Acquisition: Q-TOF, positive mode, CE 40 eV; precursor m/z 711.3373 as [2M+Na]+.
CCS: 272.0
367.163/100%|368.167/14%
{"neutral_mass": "344.1736", "formula": "C19H24N2O4", "precursor_ion": "C38H48N4NaO8+", "fragments": "367.163 C19H24N2NaO4+", "rdbe": "9"}
